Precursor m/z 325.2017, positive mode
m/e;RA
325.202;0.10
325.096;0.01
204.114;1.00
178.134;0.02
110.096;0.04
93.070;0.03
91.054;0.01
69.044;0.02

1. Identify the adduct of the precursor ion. [M+H]+
2. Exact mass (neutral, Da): 324.1950
3. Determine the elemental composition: C19H24N4O
4. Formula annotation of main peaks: 204.114 C11H14N3O+, 110.096 C7H12N+
5. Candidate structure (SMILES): Cc1ccc(NC(=O)N2C3CCC2CC(n2cccn2)C3)cc1C
6. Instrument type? Orbitrap ID-X
7. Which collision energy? NCE 20
